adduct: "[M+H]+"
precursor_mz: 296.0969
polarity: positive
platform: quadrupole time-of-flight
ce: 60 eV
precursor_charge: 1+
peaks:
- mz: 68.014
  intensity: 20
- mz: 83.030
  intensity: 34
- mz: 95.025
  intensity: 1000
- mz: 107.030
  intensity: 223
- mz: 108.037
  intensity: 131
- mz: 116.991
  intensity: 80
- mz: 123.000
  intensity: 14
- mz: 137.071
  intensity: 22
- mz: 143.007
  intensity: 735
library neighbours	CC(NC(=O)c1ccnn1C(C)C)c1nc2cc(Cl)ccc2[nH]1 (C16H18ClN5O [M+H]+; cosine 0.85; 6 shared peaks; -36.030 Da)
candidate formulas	C14H15ClFN3O (+2.9 ppm), C7H17F3N3O4P (-4.2 ppm), C7H9F4N9 (-7.1 ppm); 37 CHNOPSFCl formulas within 10 ppm
formula	C14H15ClFN3O
smiles	CC(C)n1cnc(C(=O)NCc2ccc(Cl)cc2F)c1
